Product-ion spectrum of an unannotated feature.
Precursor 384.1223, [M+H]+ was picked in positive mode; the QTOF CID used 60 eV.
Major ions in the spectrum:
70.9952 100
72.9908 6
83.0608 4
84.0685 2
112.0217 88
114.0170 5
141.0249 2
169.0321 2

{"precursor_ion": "C15H17F3N7S+", "formula": "C15H16F3N7S", "groups": "tertiary amine; piperazine; thiazole; trifluoromethyl", "smiles": "Cc1nc(CN2CCN(c3ccc4nnc(C(F)(F)F)n4n3)CC2)cs1"}
